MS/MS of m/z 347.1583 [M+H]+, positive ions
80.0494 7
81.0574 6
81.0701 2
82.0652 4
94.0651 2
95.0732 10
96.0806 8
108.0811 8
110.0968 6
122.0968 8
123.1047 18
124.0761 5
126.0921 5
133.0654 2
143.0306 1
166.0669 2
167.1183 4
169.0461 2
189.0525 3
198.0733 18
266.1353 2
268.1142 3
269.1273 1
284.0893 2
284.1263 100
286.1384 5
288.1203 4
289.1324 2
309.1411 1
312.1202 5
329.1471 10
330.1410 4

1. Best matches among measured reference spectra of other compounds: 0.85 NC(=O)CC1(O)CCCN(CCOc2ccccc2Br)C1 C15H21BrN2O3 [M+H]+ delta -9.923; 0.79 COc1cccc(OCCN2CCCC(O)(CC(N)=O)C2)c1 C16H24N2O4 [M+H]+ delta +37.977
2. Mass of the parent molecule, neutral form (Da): 346.1504
3. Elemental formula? C16H21F3N2O3
4. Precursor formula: C16H22F3N2O3+
5. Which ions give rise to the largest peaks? 329.1471 C16H20F3N2O2+, 284.1263 C15H17F3NO+, 123.1047 C8H13N+, 96.0806 C6H10N+, 95.0732 C6H9N+
6. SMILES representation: C(COc1ccccc1C(F)(F)F)N1CCCC(O)(CC(N)=O)C1
7. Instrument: Bruker timsTOF Pro 2
8. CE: 40 eV
9. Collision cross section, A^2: 172.2
